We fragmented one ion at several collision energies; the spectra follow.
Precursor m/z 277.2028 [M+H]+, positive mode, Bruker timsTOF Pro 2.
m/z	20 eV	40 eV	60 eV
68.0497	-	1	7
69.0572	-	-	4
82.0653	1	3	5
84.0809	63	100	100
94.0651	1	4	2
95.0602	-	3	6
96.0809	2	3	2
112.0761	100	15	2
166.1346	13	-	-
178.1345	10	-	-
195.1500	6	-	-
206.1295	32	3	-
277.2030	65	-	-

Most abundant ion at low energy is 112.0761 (C6H10NO+); at high energy it is 84.0809 (C5H10N+).
1. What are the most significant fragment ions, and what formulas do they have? 206.1295 C11H16N3O+, 166.1346 C9H16N3+, 112.0761 C6H10NO+, 84.0809 C5H10N+
2. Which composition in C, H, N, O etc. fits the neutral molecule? C15H24N4O
3. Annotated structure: Cc1cnn(CC2CCCN2C(=O)CN(C)C2CC2)c1
